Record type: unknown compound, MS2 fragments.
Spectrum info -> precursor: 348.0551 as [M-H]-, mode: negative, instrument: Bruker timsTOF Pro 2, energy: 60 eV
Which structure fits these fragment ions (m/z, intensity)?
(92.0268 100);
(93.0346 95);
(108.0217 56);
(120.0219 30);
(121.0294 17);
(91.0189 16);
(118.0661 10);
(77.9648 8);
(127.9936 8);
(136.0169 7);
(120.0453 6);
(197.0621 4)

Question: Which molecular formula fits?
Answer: C16H15NO6S
Question: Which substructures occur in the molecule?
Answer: carboxylic acid, sulfonamide, benzene ring
Question: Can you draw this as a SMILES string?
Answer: O=C(O)c1ccc(CCNS(=O)(=O)c2ccc3c(c2)OCO3)cc1
